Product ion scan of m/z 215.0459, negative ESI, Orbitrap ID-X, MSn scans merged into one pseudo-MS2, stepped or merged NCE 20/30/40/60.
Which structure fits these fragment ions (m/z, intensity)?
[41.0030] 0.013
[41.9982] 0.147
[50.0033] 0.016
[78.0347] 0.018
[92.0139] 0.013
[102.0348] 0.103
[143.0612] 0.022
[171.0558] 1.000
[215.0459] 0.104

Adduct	[M-H]-
Formula	C11H8N2O3
Smiles	O=C(O)c1ccc(-c2cccnc2)[nH]c1=O
